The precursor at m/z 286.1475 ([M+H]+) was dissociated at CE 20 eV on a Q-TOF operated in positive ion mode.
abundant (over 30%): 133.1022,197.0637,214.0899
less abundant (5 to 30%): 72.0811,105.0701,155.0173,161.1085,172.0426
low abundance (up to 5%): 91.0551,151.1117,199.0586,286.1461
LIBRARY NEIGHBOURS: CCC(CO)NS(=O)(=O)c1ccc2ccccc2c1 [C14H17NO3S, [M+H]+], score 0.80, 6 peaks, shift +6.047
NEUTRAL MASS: 285.1399
FORMULA: C14H23NO3S
FRAGMENTS: 214.0899 C10H16NO2S+; 197.0637 C10H13O2S+; 172.0426 C7H10NO2S+; 155.0173 C7H7O2S+; 133.1022 C10H13+; 72.0811 C4H10N+
DIAGNOSTIC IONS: 91.0551 = benzyl/tropylium
SMILES: CCC(CO)NS(=O)(=O)c1cc(C(C)C)ccc1C
NAME: N-(1-hydroxybutan-2-yl)-2-methyl-5-(propan-2-yl)benzene-1-sulfonamide
